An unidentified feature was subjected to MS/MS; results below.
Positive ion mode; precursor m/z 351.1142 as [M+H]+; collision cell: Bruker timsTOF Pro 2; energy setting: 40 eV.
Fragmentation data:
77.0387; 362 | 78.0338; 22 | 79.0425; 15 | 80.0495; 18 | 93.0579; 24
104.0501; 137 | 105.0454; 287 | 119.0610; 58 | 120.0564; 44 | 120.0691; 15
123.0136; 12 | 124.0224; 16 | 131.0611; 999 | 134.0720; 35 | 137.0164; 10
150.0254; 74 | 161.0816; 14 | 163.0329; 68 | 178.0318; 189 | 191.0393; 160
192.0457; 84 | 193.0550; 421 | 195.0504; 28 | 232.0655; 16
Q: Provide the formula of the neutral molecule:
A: C16H14N8S
Q: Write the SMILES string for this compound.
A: Cn1c(SCc2nnnn2-c2ccccc2)nnc1-c1ccncc1
